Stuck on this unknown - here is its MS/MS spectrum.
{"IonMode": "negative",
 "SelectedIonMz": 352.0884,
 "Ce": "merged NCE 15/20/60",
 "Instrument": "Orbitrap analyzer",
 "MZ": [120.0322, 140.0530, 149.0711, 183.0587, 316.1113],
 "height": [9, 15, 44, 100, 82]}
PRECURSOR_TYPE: [M+Cl]-
Which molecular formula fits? C16H19N3O2S
Propose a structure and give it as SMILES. CCc1c(C)sc(NC(=O)Nc2ccc(C)cc2)c1C(N)=O
